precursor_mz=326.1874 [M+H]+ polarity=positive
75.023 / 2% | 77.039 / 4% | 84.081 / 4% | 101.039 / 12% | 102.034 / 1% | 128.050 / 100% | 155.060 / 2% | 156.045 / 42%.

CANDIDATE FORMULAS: C19H23N3O2 (+3.4 ppm), C16H27ClF3N (+5.3 ppm), C14H21F2N7 (-7.8 ppm); 26 CHNOPSFCl formulas within 10 ppm
FORMULA: C19H23N3O2
PRECURSOR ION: C19H24N3O2+
FRAGMENTS: 156.045 C10H6NO+, 128.050 C9H6N+, 84.081 C5H10N+, 77.039 C6H5+
DIAGNOSTIC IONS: 84.081 = tetrahydropyridinium (piperidine type), 77.039 = phenyl
SMILES: CC(C)C(=O)N1CCC(NC(=O)c2cccc3cccnc23)CC1
INSTRUMENT: Bruker timsTOF Pro 2
COLLISION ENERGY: 60 eV
CCS: 176.6
